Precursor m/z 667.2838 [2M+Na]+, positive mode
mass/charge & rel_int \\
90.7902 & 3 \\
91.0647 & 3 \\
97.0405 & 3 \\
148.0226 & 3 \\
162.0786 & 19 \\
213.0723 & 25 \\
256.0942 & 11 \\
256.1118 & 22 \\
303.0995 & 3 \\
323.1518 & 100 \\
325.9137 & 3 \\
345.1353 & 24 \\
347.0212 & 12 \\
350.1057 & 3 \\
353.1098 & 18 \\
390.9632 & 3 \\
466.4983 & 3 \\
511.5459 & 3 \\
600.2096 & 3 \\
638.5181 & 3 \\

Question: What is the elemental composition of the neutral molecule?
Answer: C15H22N4O2S
Question: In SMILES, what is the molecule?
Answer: CC(C)n1cc(S(=O)(=O)N2CCC(n3cccc3)CC2)cn1
Question: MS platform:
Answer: Bruker timsTOF Pro 2
Question: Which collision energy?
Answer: stepped 20/40/60 eV
Question: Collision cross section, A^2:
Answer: 251.9
